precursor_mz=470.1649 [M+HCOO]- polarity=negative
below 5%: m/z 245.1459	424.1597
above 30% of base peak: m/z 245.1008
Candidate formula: C19H22F3N5O3. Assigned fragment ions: 424.1597 C19H21F3N5O3-. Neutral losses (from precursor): CH2O2 (formic acid from the adduct) to 424.1597. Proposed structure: COc1ccc(NC(=O)N2CCC(Nc3cc(C(F)(F)F)ncn3)CC2)cc1OC. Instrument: Orbitrap ID-X. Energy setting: 20% (normalized).
